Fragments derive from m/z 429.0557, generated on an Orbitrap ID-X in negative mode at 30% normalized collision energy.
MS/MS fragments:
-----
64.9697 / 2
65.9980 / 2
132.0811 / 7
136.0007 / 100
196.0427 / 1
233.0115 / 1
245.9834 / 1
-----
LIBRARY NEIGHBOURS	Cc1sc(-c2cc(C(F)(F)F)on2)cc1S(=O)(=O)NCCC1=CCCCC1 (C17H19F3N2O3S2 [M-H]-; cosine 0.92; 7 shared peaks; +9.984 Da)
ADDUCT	[M-H]-
FORMULA	C18H17F3N2O3S2
GROUPS	sulfonamide, benzene ring, thiophene, trifluoromethyl
SMILES	Cc1sc(-c2cc(C(F)(F)F)on2)cc1S(=O)(=O)NCC(C)c1ccccc1
